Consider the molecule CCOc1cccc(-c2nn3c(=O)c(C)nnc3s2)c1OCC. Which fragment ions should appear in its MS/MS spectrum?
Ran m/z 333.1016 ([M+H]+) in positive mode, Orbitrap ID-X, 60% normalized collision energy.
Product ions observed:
MAJOR: 73.9932 99.0011 115.0198 121.0396 135.0314 162.0550 165.0006 202.0613 248.0363 261.0443 289.0394. MODERATE: 144.0444.
